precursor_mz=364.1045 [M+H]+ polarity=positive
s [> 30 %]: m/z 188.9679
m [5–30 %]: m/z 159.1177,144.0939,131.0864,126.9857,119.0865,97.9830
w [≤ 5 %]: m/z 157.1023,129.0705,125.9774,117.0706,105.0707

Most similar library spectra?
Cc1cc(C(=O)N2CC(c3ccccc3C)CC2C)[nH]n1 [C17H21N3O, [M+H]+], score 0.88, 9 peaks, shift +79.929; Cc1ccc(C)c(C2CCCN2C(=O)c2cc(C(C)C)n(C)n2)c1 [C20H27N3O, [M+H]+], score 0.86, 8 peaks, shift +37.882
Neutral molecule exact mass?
363.0963
What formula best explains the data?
C18H21NO3S2
Proposed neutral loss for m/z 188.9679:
C12H17N
Suggested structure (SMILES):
Cc1ccc(C2CCN(C(=O)c3ccc(S(C)(=O)=O)s3)C2)c(C)c1
Record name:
3-(2,4-dimethylphenyl)-1-(5-methanesulfonylthiophene-2-carbonyl)pyrrolidine
Instrument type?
Bruker timsTOF Pro 2
Energy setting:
40 eV
Collision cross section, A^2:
192.1
